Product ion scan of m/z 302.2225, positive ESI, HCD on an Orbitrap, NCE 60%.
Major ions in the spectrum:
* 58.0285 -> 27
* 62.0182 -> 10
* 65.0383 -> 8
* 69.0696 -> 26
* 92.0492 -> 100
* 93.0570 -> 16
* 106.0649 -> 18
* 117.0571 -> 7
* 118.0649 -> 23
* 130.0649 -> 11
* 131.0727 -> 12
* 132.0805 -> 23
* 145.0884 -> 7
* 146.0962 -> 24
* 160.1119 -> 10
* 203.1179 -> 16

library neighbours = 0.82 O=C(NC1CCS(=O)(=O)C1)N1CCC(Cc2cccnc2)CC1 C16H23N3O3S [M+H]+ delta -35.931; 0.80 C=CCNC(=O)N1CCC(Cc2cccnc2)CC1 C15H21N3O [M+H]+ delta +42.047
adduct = [M+H]+
formula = C18H27N3O
smiles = c1ccncc1CC1CCN(C(=O)N(C)C2CCCC2)CC1
name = N-cyclopentyl-N-methyl-4-[(pyridin-3-yl)methyl]piperidine-1-carboxamide
